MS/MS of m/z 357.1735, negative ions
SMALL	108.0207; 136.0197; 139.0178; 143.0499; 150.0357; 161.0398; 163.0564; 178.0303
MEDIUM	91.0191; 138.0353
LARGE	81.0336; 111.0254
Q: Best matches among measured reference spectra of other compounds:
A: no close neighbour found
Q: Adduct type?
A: [M-H]-
Q: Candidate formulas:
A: C19H23FN4O2 (+0.8 ppm), C14H26F4N4S (-1.8 ppm), C14H32ClN2O4P (+5.5 ppm); 57 CHNOPSFCl formulas within 10 ppm
Q: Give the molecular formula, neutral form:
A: C19H23FN4O2
Q: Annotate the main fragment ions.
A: 111.0254 C6H4FO-; 91.0191 C6H3O-; 81.0336 C5H5O-
Q: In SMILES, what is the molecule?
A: C1CC1C(C)n1cc(NC(=O)NC2CCCOc3cc(F)ccc32)cn1
Q: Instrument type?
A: Bruker timsTOF Pro 2
Q: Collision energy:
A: 60 eV
Q: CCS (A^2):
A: 195.9
